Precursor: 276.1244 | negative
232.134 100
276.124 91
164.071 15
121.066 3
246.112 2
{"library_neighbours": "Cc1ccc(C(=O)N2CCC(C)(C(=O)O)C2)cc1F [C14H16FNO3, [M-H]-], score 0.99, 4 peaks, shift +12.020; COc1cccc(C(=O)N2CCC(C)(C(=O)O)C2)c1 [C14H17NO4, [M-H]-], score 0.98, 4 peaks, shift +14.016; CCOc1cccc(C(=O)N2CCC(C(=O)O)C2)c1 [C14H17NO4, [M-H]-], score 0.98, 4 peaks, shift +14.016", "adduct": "[M-H]-", "candidate_formulas": "C15H19NO4 (+1.0 ppm), C13H21F2NOS (+1.7 ppm), C16H20FNS (+5.9 ppm); 15 CHNOPSFCl formulas within 10 ppm", "formula": "C15H19NO4", "precursor_ion": "C15H18NO4-", "fragments": "232.134 C14H18NO2-, 164.071 C9H10NO2-, 121.066 C8H9O-", "neutral_losses": "CO2 (carbon dioxide) to 232.134", "rdbe": "7", "groups": "carboxylic acid, amide, benzene ring, pyrrolidine", "smiles": "c1c(OCC)cccc1C(=O)N1CCC(C)(C(=O)O)C1", "instrument": "Bruker timsTOF Pro 2", "collision_energy": "20 eV", "ccs": "167.4"}
